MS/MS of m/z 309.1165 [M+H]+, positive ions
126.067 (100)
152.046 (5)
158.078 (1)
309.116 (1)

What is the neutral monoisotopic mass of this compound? 308.1085
Deduce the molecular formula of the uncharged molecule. C14H14F2N4O2
Write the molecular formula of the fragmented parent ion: C14H15F2N4O2+
Which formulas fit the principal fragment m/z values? 152.046 C6H6N3O2+; 126.067 C5H8N3O+
Assigned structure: Cn1ccnc(NC(=O)NCCc2cc(F)cc(F)c2)c1=O
MS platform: Bruker timsTOF Pro 2
Which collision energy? 20 eV
Collision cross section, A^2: 165.2
